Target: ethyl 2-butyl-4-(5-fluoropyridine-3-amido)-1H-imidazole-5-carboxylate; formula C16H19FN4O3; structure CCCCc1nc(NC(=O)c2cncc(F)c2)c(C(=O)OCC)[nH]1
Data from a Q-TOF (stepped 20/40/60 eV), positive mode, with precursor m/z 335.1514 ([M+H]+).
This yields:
# Strong (>30%)
96.025,124.019,289.110
# Medium (5-30%)
76.019,135.036,162.046,335.152
# Weak (<5%)
167.082
